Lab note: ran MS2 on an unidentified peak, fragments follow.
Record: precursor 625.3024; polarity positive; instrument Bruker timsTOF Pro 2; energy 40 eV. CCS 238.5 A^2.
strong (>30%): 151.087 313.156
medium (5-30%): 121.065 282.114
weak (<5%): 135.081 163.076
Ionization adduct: [2M+H]+
Molecular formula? C18H20N2O3
Proposed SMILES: CNC(=O)c1cccc(NC(=O)CCc2ccccc2OC)c1
